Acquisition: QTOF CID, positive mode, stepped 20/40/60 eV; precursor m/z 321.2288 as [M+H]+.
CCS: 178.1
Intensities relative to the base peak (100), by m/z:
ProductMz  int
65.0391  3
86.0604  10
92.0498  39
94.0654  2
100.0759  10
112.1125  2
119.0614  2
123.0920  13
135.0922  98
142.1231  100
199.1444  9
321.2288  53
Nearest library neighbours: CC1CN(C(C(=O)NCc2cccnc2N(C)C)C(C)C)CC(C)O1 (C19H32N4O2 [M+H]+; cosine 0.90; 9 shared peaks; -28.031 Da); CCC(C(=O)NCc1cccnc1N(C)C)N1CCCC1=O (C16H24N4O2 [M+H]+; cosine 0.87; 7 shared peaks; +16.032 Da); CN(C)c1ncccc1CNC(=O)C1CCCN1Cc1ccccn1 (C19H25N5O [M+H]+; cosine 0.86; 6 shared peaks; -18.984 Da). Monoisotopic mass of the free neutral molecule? 320.2212. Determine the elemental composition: C17H28N4O2. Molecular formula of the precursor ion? C17H29N4O2+. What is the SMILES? CCCCN1CCOCC1C(=O)NCc1cccnc1N(C)C.
